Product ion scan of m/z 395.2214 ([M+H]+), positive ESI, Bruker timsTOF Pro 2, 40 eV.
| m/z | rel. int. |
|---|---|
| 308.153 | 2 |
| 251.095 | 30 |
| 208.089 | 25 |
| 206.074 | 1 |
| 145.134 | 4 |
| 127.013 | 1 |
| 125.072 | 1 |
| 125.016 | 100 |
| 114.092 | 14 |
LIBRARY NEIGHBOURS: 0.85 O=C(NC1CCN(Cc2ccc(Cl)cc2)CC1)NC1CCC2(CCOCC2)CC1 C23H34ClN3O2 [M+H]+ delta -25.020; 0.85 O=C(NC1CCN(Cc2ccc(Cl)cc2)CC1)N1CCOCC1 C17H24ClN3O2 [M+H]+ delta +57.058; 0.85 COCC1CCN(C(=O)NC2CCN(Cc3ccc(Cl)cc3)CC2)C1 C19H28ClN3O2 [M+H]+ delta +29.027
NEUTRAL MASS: 394.2136
FORMULA: C20H31ClN4O2
SMILES: C1CN(Cc2ccc(Cl)cc2)CCC1NC(=O)N(C)CCN1CCOCC1
